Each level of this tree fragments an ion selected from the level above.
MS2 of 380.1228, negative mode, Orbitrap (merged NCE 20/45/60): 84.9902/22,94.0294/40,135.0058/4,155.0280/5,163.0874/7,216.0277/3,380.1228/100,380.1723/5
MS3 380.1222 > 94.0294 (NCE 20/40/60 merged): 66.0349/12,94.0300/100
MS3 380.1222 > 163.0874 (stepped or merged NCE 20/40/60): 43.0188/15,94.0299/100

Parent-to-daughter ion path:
C18H17F3N3O3- -(C9H6F3NO2)-> C9H11N2O-
Precursor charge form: [M-H]-
Candidate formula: C18H18F3N3O3
Tentative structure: C1COCCN1c1cncc(C(=O)NCc2ccc(OC(F)(F)F)cc2)c1
